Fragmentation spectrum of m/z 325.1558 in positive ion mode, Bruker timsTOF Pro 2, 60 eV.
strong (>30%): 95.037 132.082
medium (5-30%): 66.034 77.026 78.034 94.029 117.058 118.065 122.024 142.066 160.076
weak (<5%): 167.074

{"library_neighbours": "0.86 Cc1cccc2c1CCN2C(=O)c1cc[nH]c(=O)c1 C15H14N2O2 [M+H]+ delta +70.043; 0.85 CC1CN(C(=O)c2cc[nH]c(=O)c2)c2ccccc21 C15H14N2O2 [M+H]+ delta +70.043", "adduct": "[M+H]+", "candidate_formulas": "C19H20N2O3 (+3.5 ppm), C11H24N4O5S (+5.5 ppm), C9H24N8OS2 (-9.0 ppm); 41 CHNOPSFCl formulas within 10 ppm", "formula": "C19H20N2O3", "fragments": "132.082 C9H10N+; 122.024 C6H4NO2+; 118.065 C8H8N+; 95.037 C5H5NO+; 94.029 C5H4NO+", "smiles": "Cc1cccc2c1CCN2C(=O)c1ccnc(OC2CCOC2)c1", "name": "4-methyl-1-[2-(oxolan-3-yloxy)pyridine-4-carbonyl]-2,3-dihydro-1H-indole"}
